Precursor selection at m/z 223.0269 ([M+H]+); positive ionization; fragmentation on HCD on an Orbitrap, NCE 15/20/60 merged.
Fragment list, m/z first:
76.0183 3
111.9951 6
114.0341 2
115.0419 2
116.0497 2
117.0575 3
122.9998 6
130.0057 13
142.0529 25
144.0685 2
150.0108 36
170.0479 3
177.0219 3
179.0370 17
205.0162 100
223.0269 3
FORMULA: C10H7ClN2O2
SMILES: O=C(O)c1cccn1-c1ncccc1Cl
